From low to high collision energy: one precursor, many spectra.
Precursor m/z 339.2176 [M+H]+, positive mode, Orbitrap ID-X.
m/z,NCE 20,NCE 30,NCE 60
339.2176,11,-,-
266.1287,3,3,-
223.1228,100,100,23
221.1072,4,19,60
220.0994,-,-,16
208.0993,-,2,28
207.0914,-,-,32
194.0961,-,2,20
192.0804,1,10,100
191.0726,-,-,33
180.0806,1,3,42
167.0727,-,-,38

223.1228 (C15H15N2+) rules the low-energy spectrum, and 192.0804 (C14H10N+) rules the high-energy one.
Question: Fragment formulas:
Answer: 223.1228 C15H15N2+, 221.1072 C15H13N2+, 220.0994 C15H12N2+, 208.0993 C14H12N2+, 207.0914 C14H11N2+, 194.0961 C14H12N+, 192.0804 C14H10N+, 191.0726 C14H9N+
Question: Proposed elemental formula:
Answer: C20H26N4O
Question: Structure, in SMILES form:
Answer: CCN(CC)C(=O)NC1C=C2c3cccc4[nH]cc(c34)CC2N(C)C1
Question: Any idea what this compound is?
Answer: Lisuride
